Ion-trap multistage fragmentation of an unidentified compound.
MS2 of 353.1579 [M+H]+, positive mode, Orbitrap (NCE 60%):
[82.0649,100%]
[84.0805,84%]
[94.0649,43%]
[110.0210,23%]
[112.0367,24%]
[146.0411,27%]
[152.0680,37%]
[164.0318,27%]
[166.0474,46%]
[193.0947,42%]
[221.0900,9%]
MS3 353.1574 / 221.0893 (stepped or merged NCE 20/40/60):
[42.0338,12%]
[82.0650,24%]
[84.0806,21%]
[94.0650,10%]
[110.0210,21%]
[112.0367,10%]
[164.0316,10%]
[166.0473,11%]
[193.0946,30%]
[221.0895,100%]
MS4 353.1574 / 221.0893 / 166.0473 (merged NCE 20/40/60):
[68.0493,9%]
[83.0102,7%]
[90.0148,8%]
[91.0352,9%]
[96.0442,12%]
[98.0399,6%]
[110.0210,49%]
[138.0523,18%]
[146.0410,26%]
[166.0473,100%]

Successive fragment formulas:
C17H20F3N4O+, minus C8H8N2 gives C9H12F3N2O+, minus C3H5N gives C6H7F3NO+
Identify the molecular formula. C17H19F3N4O
Predicted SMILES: Cc1nc2ccccc2n1C1CN(C2CCN(CC(F)(F)F)C2=O)C1
